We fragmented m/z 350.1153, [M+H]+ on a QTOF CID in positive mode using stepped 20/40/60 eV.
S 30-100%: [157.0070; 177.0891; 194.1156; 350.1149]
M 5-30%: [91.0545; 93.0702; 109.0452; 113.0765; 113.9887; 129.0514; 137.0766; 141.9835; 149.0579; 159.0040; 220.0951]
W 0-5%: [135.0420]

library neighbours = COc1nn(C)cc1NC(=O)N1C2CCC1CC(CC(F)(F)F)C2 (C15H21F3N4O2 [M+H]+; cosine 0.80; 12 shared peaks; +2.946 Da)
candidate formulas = C14H18F3N3O2S (+2.4 ppm), C13H20ClF4NO3 (+3.6 ppm), C11H25ClFN3O2S2 (+5.6 ppm), C12H12FN9O3 (+9.5 ppm), C13H26Cl2FNO2S (+10.0 ppm); 89 CHNOPSFCl formulas within 10 ppm
formula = C14H18F3N3O2S
fragments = 194.1156 C9H15F3N+; 177.0891 C9H12F3+; 157.0070 C5H5N2O2S+
groups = methoxy, urea, piperidine, pyrrolidine, thiazole, trifluoromethyl
smiles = COc1cnc(NC(=O)N2C3CCC2CC(CC(F)(F)F)C3)s1
